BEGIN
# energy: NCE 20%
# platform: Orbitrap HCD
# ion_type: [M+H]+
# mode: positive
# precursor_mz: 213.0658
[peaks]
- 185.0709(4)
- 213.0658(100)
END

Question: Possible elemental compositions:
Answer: C12H8N2O2 (-0.3 ppm), C9H12ClF3 (+2.6 ppm), C7H9ClN6 (+3.8 ppm), C7H11F3N2S (-4.6 ppm), C6H14Cl2N4 (-4.8 ppm)
Question: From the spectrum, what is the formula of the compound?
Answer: C12H8N2O2
Question: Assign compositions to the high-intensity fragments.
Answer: 185.0709 C11H9N2O+
Question: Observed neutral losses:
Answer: CO (carbon monoxide) to 185.0709
Question: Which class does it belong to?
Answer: Organoheterocyclic compounds / Benzoxazines
Question: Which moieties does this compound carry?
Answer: aniline nitrogen, benzene ring
Question: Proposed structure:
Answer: c12cc(=O)c(N)cc-1nc1ccccc1o2
Question: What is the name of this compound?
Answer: 2-Amino-3H-phenoxazin-3-one
